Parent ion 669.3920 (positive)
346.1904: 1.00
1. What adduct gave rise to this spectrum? [2M+Na]+
2. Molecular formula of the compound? C17H26FN3O2
3. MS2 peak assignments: 346.1904 C17H26FN3NaO2+
4. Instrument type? Bruker timsTOF Pro 2
5. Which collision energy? 20 eV
6. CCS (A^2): 260.4
